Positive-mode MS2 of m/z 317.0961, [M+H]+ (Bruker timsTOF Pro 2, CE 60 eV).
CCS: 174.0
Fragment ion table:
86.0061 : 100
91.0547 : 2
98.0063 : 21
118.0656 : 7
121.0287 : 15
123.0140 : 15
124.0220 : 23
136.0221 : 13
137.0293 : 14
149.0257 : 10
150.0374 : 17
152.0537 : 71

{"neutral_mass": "316.0882", "precursor_ion": "C16H17N2O3S+", "fragments": "152.0537 C8H10NS+, 150.0374 C8H8NS+, 137.0293 C7H7NS+, 124.0220 C6H6NS+, 123.0140 C6H5NS+, 121.0287 C7H5O2+, 98.0063 C4H4NS+, 86.0061 C3H4NS+", "formula": "C16H16N2O3S", "rdbe": "10", "groups": "carboxylic acid; amide; benzene ring; thiazole", "smiles": "O=C(O)c1cccc(C(=O)NC2(c3nccs3)CCCC2)c1"}
